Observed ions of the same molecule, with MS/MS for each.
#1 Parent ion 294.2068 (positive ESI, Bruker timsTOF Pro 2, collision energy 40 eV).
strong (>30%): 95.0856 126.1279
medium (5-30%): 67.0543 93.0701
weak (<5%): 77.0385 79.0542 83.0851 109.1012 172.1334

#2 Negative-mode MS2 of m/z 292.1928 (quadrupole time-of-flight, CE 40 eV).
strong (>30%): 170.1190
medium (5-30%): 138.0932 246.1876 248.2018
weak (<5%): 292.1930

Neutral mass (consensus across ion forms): 293.1995 from 294.2068 as [M+H]+, 293.2001 from 292.1928 as [M-H]-
So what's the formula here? C17H27NO3. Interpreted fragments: from the [M-H]- precursor, 248.2018 C16H26NO-; 246.1876 C16H24NO-; 170.1190 C9H16NO2-; 138.0932 C8H12NO-. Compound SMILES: C1CCCCC1CC(NC(=O)C1CCC2CC2C1)C(=O)O.
